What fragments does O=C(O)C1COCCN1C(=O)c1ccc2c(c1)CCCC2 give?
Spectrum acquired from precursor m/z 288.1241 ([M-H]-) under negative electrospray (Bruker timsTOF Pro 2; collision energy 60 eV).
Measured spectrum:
m/z (Th), Relative, assignment
131.0867, 100, C10H11-
142.0663, 3, C10H8N-
168.0824, 9, C12H10N-
169.0896, 5, C12H11N-
175.0759, 38, C11H11O2-
175.0872, 8, 
CCS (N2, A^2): 174.8
